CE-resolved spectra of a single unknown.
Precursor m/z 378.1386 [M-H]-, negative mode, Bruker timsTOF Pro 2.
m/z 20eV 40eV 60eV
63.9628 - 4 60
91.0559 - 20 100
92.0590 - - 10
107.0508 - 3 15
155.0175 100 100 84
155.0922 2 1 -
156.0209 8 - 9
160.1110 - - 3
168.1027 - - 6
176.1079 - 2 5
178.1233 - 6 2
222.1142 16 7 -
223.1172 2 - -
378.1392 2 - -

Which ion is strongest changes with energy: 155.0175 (C7H7O2S-) at the low end, 91.0559 (C7H7-) at the high end.
{"formula": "C19H25NO5S", "smiles": "Cc1ccc(S(=O)(=O)CCC(=O)N2C(C(=O)O)CC3CCCCC32)cc1"}
